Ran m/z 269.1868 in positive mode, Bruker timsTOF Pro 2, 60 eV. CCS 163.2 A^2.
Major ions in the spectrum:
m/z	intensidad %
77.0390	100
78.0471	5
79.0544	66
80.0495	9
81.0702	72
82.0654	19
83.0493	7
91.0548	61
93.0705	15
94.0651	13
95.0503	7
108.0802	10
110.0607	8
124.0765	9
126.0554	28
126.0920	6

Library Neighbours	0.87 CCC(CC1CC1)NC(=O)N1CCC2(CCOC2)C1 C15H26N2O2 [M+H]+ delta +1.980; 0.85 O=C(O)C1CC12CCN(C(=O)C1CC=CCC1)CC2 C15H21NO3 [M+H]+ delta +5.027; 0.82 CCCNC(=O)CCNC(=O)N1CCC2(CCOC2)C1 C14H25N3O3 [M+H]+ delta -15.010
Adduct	[M+H]+
Candidate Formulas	C14H24N2O3 (+3.1 ppm), C12H26F2N2S (+3.9 ppm), C12H21FN6 (-6.2 ppm), C9H25ClN6O (+6.3 ppm), C7H21FN8O2 (+8.8 ppm); 10 CHNOPSFCl formulas within 10 ppm
Formula	C14H24N2O3
Groups	methoxy; urea; pyrrolidine
Smiles	C1N(C(=O)N2CCC(COC)C2)CCC12CCOC2
